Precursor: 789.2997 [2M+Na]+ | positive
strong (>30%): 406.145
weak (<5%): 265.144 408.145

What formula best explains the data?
C22H25NO3S
Formula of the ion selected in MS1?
C44H50N2NaO6S2+
MS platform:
Bruker timsTOF Pro 2
CE:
stepped 20/40/60 eV
CCS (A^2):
274.1
